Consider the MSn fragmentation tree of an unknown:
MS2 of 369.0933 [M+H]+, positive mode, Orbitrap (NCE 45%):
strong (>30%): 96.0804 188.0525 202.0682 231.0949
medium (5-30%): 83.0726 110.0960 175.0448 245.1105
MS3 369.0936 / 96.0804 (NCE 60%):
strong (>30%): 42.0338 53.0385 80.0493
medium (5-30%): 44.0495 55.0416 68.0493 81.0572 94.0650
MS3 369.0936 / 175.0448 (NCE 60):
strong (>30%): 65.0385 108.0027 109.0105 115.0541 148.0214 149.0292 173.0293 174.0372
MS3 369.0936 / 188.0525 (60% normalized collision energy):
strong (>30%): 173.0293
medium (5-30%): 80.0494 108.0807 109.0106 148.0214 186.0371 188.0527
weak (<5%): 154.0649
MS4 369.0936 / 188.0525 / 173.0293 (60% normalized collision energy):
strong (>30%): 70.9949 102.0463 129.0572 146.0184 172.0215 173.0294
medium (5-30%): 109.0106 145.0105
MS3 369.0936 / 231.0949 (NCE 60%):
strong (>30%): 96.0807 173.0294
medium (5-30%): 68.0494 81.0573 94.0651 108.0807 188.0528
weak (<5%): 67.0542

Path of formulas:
C16H21N2O4S2+, minus C10H11NO4S2 gives C6H10N+
C16H21N2O4S2+, minus C6H12NO4S gives C10H9NS+
C16H21N2O4S2+, minus C5H11NO4S gives C11H10NS+, minus CH3 gives C10H7NS+
C16H21N2O4S2+, minus C3H6O4S gives C13H15N2S+
{"formula": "C16H20N2O4S2", "smiles": "s1c(C2CCN(CCS(=O)(=O)CC(=O)O)CC2)nc2ccccc12"}
